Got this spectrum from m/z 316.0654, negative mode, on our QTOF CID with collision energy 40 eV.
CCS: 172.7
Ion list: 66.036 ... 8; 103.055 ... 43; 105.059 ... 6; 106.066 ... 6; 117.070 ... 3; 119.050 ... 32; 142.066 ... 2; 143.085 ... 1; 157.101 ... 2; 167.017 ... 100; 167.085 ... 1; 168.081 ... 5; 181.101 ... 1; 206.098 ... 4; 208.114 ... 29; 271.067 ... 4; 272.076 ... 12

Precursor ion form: [M-H]-
Formula: C16H15NO4S
Suggested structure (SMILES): C=Cc1ccc(S(=O)(=O)Nc2cccc(CC(=O)O)c2)cc1
Putative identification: 2-[3-(4-ethenylbenzenesulfonamido)phenyl]acetic acid
